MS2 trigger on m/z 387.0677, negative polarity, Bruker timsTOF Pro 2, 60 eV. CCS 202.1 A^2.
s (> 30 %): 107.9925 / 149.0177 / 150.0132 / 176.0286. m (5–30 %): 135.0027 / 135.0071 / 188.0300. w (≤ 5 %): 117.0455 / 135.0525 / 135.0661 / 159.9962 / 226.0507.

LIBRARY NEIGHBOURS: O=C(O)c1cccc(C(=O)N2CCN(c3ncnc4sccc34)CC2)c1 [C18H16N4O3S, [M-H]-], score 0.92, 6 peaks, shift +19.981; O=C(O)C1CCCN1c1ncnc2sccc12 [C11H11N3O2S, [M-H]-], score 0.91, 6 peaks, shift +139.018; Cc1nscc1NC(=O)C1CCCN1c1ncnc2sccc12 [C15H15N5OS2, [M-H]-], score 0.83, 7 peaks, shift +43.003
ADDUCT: [M-H]-
CANDIDATE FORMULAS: C10H20F4N2O5S2 (0.0 ppm), C19H18ClN2O3P (+1.6 ppm), C18H17ClN4O2S (-2.8 ppm), C15H15ClF6N2O (-7.0 ppm); 207 CHNOPSFCl formulas within 10 ppm
FORMULA: C18H17ClN4O2S
SMILES: c12ncnc(N3CCN(Cc4cc(C(=O)O)ccc4Cl)CC3)c1ccs2
NAME: 4-chloro-3-[(4-{thieno[2,3-d]pyrimidin-4-yl}piperazin-1-yl)methyl]benzoic acid
